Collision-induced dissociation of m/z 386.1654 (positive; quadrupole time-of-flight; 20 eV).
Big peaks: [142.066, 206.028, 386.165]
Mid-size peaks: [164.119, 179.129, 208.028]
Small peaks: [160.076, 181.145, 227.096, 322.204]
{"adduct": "[M+H]+", "formula": "C19H23N5O2S", "smiles": "CC(C)c1nc2n(n1)CCCC2NS(=O)(=O)Cc1cccc2cccnc12", "name": "N-[2-(propan-2-yl)-5H,6H,7H,8H-[1,2,4]triazolo[1,5-a]pyridin-8-yl]-1-(quinolin-8-yl)methanesulfonamide"}
